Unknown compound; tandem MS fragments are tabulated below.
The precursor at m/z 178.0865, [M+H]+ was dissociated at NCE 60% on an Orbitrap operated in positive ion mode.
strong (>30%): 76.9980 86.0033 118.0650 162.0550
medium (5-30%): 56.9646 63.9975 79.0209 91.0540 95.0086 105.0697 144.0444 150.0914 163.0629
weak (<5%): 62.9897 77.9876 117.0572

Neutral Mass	177.0790
Precursor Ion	C10H12NO2+
Fragments	163.0629 C9H9NO2+, 162.0550 C9H8NO2+, 150.0914 C9H12NO+, 144.0444 C9H6NO+, 118.0650 C8H8N+
Neutral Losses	CH3 (a methyl radical) to 163.0629, CO (carbon monoxide) to 150.0914
Diagnostic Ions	91.0540 = benzyl/tropylium
Formula	C10H11NO2
Rdbe	6
Groups	carboxylic acid; aniline nitrogen; benzene ring
Smiles	CN1CCc2ccc(C(=O)O)cc21
